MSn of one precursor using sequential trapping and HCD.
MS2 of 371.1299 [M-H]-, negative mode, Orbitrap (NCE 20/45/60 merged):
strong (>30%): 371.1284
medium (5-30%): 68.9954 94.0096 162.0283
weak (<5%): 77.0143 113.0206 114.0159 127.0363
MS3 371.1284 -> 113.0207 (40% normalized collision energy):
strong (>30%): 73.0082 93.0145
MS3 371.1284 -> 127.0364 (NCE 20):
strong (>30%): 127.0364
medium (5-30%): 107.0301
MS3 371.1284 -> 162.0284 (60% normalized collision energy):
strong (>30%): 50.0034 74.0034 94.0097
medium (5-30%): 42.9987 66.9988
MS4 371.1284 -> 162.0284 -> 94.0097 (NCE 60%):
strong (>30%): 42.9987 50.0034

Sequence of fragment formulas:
C17H16F5N4- -(C11H13F3N4)-> C6H3F2-
C17H16F5N4- -(C10H11F3N4)-> C7H5F2-
C17H16F5N4- -(C12H13F2N)-> C5H3F3N3-
formula: C17H17F5N4
smiles: c1(NC2CCN(Cc3ccc(F)c(F)c3)CC2)ccc(C(F)(F)F)nn1
